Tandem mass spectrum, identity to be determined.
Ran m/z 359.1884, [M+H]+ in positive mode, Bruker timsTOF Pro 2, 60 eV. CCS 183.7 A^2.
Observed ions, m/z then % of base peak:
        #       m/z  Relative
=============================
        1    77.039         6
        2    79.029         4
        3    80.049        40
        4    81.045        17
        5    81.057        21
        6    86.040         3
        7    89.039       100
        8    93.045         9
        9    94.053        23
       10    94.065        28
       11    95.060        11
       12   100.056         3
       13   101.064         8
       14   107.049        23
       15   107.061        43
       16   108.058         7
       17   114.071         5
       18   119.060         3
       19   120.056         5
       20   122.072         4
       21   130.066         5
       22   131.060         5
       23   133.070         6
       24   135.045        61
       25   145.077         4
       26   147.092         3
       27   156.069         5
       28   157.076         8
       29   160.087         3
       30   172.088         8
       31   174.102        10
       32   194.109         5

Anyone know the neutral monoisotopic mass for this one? 358.1805. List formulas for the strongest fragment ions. 135.045 C8H7O2+, 107.061 C6H7N2+, 107.049 C7H7O+, 94.065 C6H8N+, 94.053 C5H6N2+, 89.039 C7H5+, 81.045 C4H5N2+, 80.049 C5H6N+. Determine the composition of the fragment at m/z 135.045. C8H7O2+. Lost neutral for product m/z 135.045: C11H17FN4. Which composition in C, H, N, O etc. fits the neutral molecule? C19H23FN4O2. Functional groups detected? amide, alcohol, tertiary amine, benzene ring, pyrrolidine, pyrimidine. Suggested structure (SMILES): CN(CC1CC(F)CN1Cc1ncccn1)C(=O)c1cccc(CO)c1.
